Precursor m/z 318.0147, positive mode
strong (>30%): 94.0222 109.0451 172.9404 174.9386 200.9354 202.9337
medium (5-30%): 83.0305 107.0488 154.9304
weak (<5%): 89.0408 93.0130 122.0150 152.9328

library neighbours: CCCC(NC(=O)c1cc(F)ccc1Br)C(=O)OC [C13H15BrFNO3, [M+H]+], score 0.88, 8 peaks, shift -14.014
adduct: [M+H]+
formula: C12H13BrFNO3
smiles: CC(C)C(NC(=O)c1cc(Br)ccc1F)C(=O)O
instrument: Bruker timsTOF Pro 2
collision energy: 60 eV
ccs: 159.1
